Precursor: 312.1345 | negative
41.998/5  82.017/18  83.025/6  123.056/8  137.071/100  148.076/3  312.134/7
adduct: [M-H]-
formula: C17H19N3O3
rdbe: 10
smiles: c12ccccc1OCC2CNC(=O)Cn1cnc(C)c(C)c1=O
instrument: Orbitrap ID-X
collision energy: NCE 30%
